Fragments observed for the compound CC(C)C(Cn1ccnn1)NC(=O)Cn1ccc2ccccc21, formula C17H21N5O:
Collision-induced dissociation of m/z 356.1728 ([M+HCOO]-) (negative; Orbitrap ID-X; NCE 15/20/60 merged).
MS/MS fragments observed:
(44.9977 m/z, 76),(68.0248 m/z, 852) C2H2N3-,(310.1672 m/z, 1000) C17H20N5O-
